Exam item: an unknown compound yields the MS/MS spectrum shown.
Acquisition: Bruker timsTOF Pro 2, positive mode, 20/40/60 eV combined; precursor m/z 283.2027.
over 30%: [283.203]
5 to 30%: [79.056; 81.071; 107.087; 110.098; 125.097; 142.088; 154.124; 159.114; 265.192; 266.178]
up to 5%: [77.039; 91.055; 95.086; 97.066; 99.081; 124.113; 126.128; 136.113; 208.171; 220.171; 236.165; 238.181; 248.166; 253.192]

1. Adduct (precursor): [M+H]+
2. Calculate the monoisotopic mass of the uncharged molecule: 282.1943
3. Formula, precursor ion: C15H27N2O3+
4. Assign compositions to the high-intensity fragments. 159.114 C7H15N2O2+; 154.124 C9H16NO+; 125.097 C8H13O+; 110.098 C7H12N+; 79.056 C6H7+
5. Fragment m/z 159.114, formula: C7H15N2O2+
6. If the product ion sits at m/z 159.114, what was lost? C8H12O
7. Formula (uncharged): C15H26N2O3
8. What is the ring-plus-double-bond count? 4
9. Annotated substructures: amide; secondary amine
10. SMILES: NC(=O)C1(CNC2CCOC23CCCC3)CCOCC1
